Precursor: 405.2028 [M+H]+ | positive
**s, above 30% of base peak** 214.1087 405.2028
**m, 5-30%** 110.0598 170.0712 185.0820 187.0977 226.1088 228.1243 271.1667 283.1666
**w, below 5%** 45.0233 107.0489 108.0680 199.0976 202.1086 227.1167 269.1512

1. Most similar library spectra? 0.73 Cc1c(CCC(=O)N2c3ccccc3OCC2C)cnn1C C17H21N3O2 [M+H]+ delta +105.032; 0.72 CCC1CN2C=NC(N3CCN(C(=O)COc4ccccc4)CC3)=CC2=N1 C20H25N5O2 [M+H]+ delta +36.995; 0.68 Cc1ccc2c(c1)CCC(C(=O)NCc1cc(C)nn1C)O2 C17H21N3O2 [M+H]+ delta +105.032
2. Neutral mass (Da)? 404.1961
3. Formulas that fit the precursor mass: C22H24N6O2 (-1.4 ppm), C17H27F3N6S (-3.7 ppm), C18H33Cl2F3N2 (-4.4 ppm), C21H28F4O3 (-4.8 ppm); 61 CHNOPSFCl formulas within 5 ppm
4. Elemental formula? C22H24N6O2
5. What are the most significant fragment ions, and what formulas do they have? 283.1666 C15H19N6+; 271.1667 C14H19N6+; 228.1243 C12H14N5+; 226.1088 C12H12N5+; 214.1087 C11H12N5+; 185.0820 C10H9N4+; 170.0712 C10H8N3+; 110.0598 C6H8NO+
6. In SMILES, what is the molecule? c1cc(C)cc(Nc2ccc(N3CCN(C(=O)COc4ccccc4)CC3)nn2)n1
7. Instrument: Orbitrap ID-X
8. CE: NCE 20/45/60 merged
